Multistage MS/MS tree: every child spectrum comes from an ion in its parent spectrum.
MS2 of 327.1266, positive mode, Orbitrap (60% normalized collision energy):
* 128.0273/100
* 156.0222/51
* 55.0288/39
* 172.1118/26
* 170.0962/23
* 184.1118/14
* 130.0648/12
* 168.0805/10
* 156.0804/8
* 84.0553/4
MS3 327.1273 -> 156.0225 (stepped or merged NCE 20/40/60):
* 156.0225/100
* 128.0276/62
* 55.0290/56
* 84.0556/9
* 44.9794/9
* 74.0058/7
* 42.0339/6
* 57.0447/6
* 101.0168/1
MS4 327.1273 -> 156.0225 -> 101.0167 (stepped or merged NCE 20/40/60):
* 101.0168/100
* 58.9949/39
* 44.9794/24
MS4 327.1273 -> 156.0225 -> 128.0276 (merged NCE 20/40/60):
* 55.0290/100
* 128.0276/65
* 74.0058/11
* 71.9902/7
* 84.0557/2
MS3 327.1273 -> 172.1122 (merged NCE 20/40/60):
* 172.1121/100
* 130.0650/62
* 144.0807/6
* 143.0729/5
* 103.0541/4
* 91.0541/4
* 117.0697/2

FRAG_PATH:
C17H19N4OS+ -(C12H13N)-> C5H6N3OS+ -(C2HNO)-> C3H5N2S+
C17H19N4OS+ -(C12H13N)-> C5H6N3OS+ -(CO)-> C4H6N3S+
C17H19N4OS+ -(C5H5N3OS)-> C12H14N+
Adduct	[M+H]+
Formula	C17H18N4OS
Smiles	Cn1cnnc1SCC(=O)n1c2c(c3ccccc31)CCCC2
